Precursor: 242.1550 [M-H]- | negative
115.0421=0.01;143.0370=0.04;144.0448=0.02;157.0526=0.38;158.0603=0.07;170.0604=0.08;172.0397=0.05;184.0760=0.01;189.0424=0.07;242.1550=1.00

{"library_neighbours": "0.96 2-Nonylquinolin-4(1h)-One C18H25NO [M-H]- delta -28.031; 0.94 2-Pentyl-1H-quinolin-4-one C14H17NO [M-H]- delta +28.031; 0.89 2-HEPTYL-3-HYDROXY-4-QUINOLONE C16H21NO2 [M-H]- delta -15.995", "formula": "C16H21NO", "precursor_ion": "C16H20NO-", "class": "Quinolines and derivatives", "smiles": "CCCCCCCc1cc(=O)c2ccccc2[nH]1", "name": "2-heptylquinolin-4(1H)-one", "reported_from": "Ruta graveolens, Pseudomonas aeruginosa", "instrument": "Orbitrap ID-X", "collision_energy": "NCE 20/60 merged"}
